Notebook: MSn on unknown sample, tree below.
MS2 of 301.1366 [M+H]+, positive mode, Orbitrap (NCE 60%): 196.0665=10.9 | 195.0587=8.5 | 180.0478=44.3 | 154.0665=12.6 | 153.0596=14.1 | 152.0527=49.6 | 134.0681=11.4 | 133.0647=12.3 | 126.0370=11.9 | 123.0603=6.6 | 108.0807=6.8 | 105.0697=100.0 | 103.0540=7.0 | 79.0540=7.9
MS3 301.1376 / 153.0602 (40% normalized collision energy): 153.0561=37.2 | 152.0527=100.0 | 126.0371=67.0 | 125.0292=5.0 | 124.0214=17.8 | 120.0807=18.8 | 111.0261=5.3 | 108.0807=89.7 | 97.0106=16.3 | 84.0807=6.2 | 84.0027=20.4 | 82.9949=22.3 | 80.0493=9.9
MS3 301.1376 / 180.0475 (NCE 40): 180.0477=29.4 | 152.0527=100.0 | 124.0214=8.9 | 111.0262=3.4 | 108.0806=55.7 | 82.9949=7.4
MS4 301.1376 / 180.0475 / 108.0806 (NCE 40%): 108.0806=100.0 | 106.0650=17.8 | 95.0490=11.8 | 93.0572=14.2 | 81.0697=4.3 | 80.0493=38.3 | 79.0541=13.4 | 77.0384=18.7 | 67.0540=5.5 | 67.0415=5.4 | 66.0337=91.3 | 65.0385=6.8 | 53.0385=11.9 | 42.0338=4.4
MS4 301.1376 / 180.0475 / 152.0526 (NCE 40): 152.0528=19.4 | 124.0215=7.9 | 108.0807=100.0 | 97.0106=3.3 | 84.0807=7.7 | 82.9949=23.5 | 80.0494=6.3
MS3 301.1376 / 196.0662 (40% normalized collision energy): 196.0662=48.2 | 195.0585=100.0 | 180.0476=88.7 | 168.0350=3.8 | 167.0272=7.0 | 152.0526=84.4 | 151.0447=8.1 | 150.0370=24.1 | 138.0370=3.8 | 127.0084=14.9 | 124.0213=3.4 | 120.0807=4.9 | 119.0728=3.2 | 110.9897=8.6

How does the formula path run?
C17H21N2OS+, minus C9H10NO gives C8H11NS+
C17H21N2OS+, minus C8H11N gives C9H10NOS+, minus C2OS gives C7H10N+
C17H21N2OS+, minus C8H11N gives C9H10NOS+, minus CO gives C8H10NS+
C17H21N2OS+, minus C8H9 gives C9H12N2OS+
Candidate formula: C17H20N2OS. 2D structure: Cc1ccc(CNC(=O)c2cc3c(s2)N(C)CCC3)cc1. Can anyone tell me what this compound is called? 7-METHYL-N-[(4-METHYLPHENYL)METHYL]-4H,5H,6H,7H-THIENO[2,3-B]PYRIDINE-2-CARBOXAMIDE.
